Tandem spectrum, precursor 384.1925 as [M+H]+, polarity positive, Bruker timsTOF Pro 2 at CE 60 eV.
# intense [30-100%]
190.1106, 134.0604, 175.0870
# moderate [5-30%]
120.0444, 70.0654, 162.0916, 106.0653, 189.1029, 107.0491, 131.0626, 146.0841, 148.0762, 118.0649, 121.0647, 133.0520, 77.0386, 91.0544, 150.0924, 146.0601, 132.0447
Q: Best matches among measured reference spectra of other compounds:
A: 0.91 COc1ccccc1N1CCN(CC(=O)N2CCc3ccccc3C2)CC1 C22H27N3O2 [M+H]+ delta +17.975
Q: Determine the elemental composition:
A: C21H25N3O4
Q: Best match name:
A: N-(2,3-dihydro-1,4-benzodioxin-6-yl)-2-[4-(2-methoxyphenyl)piperazin-1-yl]acetamide
Q: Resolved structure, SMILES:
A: COc1ccccc1N1CCN(CC(=O)Nc2ccc3c(c2)OCCO3)CC1
